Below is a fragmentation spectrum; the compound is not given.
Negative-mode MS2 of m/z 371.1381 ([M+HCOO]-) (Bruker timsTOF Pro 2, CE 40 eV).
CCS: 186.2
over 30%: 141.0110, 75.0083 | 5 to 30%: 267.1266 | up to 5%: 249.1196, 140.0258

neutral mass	326.1397
formula	C16H23ClN2O3
smiles	Cc1cc(OCC(=O)NCC2(O)CCN(C)CC2)ccc1Cl
